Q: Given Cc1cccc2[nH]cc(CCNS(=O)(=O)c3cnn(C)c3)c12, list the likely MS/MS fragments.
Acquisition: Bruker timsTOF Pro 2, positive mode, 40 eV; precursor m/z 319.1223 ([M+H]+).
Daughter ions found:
81.0707 3
120.0827 3
125.0072 3
129.0549 3
131.0887 5
132.0810 3
142.0680 5
143.0735 25
145.0081 4
145.0904 2
158.0972 100
159.1103 2
CCS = 242.2
